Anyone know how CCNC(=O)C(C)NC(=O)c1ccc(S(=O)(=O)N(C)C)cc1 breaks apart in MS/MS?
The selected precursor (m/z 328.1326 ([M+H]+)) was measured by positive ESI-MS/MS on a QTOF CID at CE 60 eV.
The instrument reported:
s, > 30 %: [148.0760 92.0167]
m, 5–30 %: [104.0253 77.0391 75.0228 105.0593 92.0496 79.0550]
